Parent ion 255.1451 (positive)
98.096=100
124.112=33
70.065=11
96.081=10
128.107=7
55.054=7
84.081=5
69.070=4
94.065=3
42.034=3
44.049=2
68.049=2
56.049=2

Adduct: [M+H]+
Formula: C11H18N4O3
Diagnostic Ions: 84.081 = tetrahydropyridinium (piperidine type)
Groups: alcohol, tertiary amine, nitro, piperidine, imidazole
Name: Pimonidazole
Smiles: C1CCCCN1CC(O)Cn1ccnc1[N+](=O)[O-]
Instrument: Orbitrap ID-X
Collision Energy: 60% (normalized)
